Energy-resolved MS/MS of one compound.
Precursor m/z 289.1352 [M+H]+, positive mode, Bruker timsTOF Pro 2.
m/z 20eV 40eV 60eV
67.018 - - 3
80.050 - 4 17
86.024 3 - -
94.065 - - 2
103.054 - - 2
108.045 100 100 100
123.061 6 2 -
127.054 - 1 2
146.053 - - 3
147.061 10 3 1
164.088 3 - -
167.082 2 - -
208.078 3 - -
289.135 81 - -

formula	C16H17FN2O2
smiles	Cc1[nH]ccc1C(=O)N1CC(O)CC1c1ccc(F)cc1
name	5-(4-fluorophenyl)-1-(2-methyl-1H-pyrrole-3-carbonyl)pyrrolidin-3-ol
